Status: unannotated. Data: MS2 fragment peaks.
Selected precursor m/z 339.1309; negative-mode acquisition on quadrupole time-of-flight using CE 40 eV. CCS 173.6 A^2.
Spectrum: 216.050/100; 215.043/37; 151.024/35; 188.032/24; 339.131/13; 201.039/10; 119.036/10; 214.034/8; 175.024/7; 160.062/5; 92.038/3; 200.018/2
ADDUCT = [M-H]-
FORMULA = C13H15F3N8
SMILES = Cc1cc(NCCCc2ncnn2C)n2nc(C(F)(F)F)nc2n1
